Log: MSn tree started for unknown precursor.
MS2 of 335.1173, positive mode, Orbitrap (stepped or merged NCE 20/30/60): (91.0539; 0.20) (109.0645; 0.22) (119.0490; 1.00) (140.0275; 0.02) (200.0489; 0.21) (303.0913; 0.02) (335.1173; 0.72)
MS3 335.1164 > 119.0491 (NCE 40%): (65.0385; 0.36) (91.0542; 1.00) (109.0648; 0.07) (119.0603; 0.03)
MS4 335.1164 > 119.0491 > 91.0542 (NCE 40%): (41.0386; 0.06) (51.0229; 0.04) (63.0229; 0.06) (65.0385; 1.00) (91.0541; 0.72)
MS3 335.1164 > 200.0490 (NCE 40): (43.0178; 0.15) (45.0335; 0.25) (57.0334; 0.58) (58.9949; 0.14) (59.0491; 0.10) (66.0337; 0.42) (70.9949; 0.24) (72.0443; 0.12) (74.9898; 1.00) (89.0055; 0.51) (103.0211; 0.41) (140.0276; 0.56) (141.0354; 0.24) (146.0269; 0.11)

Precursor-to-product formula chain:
C15H19N4O3S+ -(C7H12N4O2S)-> C8H7O+ -(CO)-> C7H7+
C15H19N4O3S+ -(C8H9NO)-> C7H10N3O2S+
Adduct: [M+H]+
Formula: C15H18N4O3S
Smiles: COC(=O)CSc1nnc(CNC(=O)c2cccc(C)c2)n1C
